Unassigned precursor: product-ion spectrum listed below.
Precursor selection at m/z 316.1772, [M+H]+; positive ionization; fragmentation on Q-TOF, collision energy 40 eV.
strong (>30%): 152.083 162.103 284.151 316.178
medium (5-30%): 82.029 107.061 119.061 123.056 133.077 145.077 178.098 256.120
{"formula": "C16H21N5O2", "smiles": "COCc1nc(OC)cc(N2CCC(c3ncccn3)CC2)n1"}
